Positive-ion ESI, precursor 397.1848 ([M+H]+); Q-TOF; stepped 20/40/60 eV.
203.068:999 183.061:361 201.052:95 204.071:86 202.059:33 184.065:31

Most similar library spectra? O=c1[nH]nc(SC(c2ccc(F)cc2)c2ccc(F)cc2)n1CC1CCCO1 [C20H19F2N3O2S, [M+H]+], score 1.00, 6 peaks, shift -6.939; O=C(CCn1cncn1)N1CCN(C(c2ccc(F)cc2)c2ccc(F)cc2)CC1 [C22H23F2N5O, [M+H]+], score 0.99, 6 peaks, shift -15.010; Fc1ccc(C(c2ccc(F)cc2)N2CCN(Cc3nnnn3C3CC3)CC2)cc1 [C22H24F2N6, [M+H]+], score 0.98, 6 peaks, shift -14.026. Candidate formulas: C15H28F4O7 (+1.0 ppm), C22H22F2N4O (+3.4 ppm), C19H29N2O5P (-9.8 ppm); 101 CHNOPSFCl formulas within 10 ppm. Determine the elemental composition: C22H22F2N4O. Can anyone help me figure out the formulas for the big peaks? 203.068 C13H9F2+, 201.052 C13H7F2+. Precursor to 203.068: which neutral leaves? C9H14N4O. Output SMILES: Fc1ccc(C(c2ccc(F)cc2)N2CCN(c3nnc(C4CC4)o3)CC2)cc1. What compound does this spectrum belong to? 1-[bis(4-fluorophenyl)methyl]-4-(5-cyclopropyl-1,3,4-oxadiazol-2-yl)piperazine.
